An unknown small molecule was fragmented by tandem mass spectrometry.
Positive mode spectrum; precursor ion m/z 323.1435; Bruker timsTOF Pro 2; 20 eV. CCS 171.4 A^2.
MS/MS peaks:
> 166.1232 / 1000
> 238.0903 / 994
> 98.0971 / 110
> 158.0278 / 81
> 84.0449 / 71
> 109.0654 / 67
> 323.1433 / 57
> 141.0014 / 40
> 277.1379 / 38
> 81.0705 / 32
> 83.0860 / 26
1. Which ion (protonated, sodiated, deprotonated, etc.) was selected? [M+H]+
2. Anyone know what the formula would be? C16H22N2O3S
3. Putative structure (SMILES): C=CCNC(=O)C1(NS(=O)(=O)c2ccccc2)CCCCC1
